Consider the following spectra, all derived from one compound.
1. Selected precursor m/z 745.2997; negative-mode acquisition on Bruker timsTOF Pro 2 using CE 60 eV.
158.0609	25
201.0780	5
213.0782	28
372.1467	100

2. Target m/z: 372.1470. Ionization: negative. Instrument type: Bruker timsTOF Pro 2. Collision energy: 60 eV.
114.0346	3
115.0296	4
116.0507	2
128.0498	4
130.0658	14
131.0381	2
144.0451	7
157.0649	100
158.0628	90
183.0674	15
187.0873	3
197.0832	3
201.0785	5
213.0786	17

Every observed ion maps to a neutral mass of 373.1535 from 745.2997 as [2M-H]-; 373.1543 from 372.1470 as [M-H]-.
Question: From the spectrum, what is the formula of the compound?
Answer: C21H19N5O2
Question: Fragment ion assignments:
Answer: from the [M-H]- precursor, 213.0786 C11H9N4O-, 183.0674 C10H7N4-, 157.0649 C11H9O-, 144.0451 C9H6NO-, 130.0658 C9H8N-
Question: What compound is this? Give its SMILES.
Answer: C1(=O)Nc2ccccc2C12CCN(C(=O)c1ccc(-c3nnc(C)[nH]3)cc1)C2
